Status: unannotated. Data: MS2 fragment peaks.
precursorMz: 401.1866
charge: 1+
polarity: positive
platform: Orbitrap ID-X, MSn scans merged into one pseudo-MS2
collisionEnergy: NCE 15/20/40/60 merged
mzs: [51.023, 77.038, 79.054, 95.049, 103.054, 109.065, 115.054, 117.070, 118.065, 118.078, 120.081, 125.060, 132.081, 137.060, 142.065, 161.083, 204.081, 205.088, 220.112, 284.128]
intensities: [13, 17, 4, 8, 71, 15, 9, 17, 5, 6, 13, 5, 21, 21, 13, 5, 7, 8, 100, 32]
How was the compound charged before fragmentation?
[M+H]+
Neutral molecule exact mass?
400.1787
Interpret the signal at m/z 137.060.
C8H9O2+
Which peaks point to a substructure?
77.038 = phenyl
Candidate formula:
C25H24N2O3
Sum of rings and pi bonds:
15
Substructures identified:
amide; methoxy; benzene ring; indole
Deduced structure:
COc1ccc(OCC(=O)NCC(c2ccccc2)c2c[nH]c3ccccc23)cc1
